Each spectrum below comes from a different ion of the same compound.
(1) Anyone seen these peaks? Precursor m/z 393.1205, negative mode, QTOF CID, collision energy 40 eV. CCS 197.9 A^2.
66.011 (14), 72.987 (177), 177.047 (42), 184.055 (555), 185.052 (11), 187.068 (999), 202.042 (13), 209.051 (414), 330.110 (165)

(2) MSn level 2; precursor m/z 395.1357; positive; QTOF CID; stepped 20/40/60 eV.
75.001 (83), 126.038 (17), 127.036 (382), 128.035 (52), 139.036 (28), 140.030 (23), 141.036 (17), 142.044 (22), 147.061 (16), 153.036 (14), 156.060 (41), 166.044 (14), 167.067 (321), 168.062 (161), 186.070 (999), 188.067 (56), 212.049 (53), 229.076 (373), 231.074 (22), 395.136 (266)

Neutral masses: 394.1278 from 393.1205 as [M-H]-; 394.1284 from 395.1357 as [M+H]+.
{"formula": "C18H20F2N4O2S", "fragments": "from the [M+H]+ precursor, 168.062 C9H8F2N+, 167.067 C10H9F2+, 127.036 C7H5F2+", "smiles": "O=C(Nc1nnc(C2CCOCC2)s1)NC1(c2c(F)cccc2F)CCC1", "name": "3-[1-(2,6-difluorophenyl)cyclobutyl]-1-[5-(oxan-4-yl)-1,3,4-thiadiazol-2-yl]urea"}
